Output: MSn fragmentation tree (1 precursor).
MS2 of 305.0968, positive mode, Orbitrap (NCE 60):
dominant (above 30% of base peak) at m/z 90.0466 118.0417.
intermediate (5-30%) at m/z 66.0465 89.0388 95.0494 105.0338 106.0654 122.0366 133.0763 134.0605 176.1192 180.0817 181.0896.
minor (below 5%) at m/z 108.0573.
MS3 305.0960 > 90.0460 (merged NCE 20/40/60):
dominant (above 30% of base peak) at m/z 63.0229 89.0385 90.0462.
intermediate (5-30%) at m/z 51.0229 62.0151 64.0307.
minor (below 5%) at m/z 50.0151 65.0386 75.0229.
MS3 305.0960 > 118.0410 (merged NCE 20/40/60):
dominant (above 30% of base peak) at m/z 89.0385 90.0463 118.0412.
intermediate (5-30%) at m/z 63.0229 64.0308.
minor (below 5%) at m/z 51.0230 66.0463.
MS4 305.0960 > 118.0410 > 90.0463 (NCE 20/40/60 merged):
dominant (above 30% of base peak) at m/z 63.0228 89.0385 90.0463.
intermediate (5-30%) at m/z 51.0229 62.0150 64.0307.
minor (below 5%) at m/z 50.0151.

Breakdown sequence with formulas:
C15H17N2O3S+ -(C8H11N2O3S)-> C7H6+
C15H17N2O3S+ -(C7H11N2O2S)-> C8H6O+ -(CO)-> C7H6+
ADDUCT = [M+H]+
FORMULA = C15H16N2O3S
SMILES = CS(=O)(=O)c1ccc(NCc2ccc(C(N)=O)cc2)cc1
